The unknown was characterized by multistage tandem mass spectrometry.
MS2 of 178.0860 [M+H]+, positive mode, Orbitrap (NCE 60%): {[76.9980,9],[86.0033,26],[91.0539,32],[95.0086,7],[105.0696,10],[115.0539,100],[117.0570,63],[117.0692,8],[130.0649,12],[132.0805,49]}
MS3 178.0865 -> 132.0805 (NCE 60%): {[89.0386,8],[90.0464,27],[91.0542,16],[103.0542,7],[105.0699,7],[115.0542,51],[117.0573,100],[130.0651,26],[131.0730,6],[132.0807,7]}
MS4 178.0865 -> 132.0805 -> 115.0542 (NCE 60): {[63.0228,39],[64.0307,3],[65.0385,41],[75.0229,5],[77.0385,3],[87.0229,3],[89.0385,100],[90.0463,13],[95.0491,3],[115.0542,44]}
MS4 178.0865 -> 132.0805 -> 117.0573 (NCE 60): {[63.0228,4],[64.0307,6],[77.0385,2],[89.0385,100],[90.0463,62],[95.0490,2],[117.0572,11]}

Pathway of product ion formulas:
C10H12NO2+ -(CH2O2)-> C9H10N+ -(H3N)-> C9H7+
C10H12NO2+ -(CH2O2)-> C9H10N+ -(CH3)-> C8H7N+
formula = C10H11NO2
class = Carboxylic acids and derivatives
smiles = NC1(C(=O)O)Cc2ccccc2C1
